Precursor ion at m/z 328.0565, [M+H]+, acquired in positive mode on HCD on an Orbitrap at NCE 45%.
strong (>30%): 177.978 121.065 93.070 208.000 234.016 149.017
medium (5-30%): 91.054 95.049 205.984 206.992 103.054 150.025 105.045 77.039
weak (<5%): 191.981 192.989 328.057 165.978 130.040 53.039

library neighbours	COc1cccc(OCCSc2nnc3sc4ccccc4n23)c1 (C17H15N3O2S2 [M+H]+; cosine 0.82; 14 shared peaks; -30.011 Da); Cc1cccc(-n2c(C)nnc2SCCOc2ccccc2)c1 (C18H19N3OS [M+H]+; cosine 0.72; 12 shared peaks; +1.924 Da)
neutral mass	327.0500
formula	C16H13N3OS2
groups	thioether, benzene ring, thiazole
smiles	c1ccc(OCCSc2nnc3sc4ccccc4n23)cc1
